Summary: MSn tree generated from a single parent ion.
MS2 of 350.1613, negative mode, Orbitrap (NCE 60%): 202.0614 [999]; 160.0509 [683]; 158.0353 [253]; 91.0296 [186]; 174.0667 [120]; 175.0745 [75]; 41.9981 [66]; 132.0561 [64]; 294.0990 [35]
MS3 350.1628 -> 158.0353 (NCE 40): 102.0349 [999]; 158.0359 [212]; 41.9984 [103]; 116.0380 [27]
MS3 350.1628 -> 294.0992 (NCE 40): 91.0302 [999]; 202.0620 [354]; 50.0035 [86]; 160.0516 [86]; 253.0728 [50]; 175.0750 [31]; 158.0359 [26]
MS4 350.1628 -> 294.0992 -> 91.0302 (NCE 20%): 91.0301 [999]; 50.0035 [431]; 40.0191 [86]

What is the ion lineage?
C19H20N5O2- -(C11H16N2O)-> C8H4N3O-
C19H20N5O2- -(C4H8)-> C15H12N5O2- -(C10H9N3O2)-> C5H3N2-
Precursor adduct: [M-H]-. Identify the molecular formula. C19H21N5O2. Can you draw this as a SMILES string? Cc1ccc(-c2[nH]nc(NC(=O)c3ccc(NCC4CC4)nc3)c2C)o1.
